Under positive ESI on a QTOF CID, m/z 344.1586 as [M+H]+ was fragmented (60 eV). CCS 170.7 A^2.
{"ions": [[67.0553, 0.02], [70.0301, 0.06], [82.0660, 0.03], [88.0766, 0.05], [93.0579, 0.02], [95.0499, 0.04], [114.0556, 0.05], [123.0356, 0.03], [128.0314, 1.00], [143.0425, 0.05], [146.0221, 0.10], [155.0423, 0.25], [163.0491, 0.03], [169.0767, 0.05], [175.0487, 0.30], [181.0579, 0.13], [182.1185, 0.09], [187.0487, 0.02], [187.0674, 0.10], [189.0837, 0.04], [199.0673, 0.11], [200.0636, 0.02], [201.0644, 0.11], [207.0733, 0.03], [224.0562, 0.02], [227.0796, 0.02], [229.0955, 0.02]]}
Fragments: 201.0644 C9H8F3N2+; 175.0487 C7H6F3N2+; 146.0221 C6H3F3N+
Formula: C16H20F3N3O2
Rdbe: 7
Smiles: O=C(C1CCN(c2ncccc2C(F)(F)F)CC1)N1CCOCC1
